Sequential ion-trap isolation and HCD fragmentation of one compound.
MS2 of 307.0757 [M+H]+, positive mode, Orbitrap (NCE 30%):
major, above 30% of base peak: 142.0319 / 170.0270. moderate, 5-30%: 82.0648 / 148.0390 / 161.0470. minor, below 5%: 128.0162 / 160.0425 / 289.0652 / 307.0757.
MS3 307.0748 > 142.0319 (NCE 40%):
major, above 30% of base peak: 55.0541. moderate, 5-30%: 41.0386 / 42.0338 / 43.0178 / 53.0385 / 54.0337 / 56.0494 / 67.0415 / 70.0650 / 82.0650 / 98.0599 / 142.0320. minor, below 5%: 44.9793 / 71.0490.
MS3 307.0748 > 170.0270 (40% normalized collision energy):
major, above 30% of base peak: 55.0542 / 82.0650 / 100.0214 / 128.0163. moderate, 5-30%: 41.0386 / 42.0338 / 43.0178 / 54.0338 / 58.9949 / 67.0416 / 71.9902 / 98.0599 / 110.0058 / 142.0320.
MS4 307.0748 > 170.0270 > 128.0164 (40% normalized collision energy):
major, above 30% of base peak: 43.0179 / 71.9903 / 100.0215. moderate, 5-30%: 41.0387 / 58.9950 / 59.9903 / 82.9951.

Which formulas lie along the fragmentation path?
C14H15N2O4S+ -(C8H7NO3)-> C6H8NOS+
C14H15N2O4S+ -(C7H7NO2)-> C7H8NO2S+ -(C2H2O)-> C5H6NOS+
What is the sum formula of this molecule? C14H14N2O4S. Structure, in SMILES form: S(CC(=O)Nc1ccc2c(c1)OCO2)c1nc(C)c(C)o1. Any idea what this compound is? N-(1,3-benzodioxol-5-yl)-2-[(4,5-dimethyl-1,3-oxazol-2-yl)sulfanyl]acetamide.
